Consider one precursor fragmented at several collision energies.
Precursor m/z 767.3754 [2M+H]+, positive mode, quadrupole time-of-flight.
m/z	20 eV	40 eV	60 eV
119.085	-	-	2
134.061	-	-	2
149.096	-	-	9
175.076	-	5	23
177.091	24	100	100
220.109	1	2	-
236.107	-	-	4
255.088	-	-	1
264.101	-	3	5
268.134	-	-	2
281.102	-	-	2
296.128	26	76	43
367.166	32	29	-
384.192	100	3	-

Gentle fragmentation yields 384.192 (C21H26N3O4+) as the main ion, while stronger fragmentation makes 177.091 (C11H13O2+) the main ion.
1. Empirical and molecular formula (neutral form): C21H25N3O4
2. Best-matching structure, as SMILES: c1c(NCc2cc(OC)cc3c2OC(C)C3)cccc1C(=O)N(C)CC(N)=O
